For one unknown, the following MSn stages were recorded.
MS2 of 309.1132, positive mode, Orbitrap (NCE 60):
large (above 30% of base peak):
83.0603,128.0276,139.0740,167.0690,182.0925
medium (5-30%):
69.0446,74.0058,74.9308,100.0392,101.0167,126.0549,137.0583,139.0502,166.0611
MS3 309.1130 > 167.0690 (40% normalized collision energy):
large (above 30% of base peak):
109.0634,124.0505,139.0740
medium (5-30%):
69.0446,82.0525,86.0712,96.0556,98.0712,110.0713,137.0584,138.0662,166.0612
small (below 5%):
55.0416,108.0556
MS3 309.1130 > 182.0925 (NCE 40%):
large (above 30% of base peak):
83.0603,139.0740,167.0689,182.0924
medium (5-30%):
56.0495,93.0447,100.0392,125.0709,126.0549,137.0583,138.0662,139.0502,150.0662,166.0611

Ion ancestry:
C12H17N6O2S+ -(C5H8N3S)-> C7H9N3O2+
C12H17N6O2S+ -(C4H5N3S)-> C8H12N3O2+
What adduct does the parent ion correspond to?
[M+H]+
Candidate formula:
C12H16N6O2S
Resolved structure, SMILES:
COc1cc(OC)nc(N2CCN(c3cnsn3)CC2)n1
Which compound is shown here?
4,6-dimethoxy-2-[4-(1,2,5-thiadiazol-3-yl)piperazin-1-yl]pyrimidine
